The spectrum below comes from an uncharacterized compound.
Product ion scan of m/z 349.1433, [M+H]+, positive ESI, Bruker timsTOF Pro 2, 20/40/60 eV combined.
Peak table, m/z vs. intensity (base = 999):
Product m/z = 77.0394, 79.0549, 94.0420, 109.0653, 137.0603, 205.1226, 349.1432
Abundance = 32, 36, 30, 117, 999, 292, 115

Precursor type [M+H]+; M(neutral) = 349.1433 - 1.0073 = 348.1360 Da.
formula_candidates=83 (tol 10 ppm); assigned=C17H21ClN4O2; error=+2.1 ppm; rdbe=9
Reading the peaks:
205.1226 C13H17O2+, loss of C4H5ClN4
137.0603 C8H9O2+, loss of C9H13ClN4
109.0653 C7H9O+, loss of C10H13ClN4O
79.0549 C6H7+, loss of C11H15ClN4O2
77.0394 C6H5+, loss of C11H17ClN4O2; phenyl
Verdict: C1CCCC1Oc1cc(OC)ccc1CNc1ncnc(N)c1Cl (formula C17H21ClN4O2).
